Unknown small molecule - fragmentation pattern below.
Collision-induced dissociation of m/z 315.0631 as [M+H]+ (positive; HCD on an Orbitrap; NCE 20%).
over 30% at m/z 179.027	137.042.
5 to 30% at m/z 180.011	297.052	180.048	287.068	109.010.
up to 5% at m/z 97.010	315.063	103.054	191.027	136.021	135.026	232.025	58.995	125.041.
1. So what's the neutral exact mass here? 314.0548
2. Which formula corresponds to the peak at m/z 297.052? C16H13N2S2+
3. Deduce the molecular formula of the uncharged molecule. C16H14N2OS2
4. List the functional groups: amide; benzene ring; thiophene; thiazole
5. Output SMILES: O=C(NCC1(c2ccsc2)CC1)c1nc2ccccc2s1
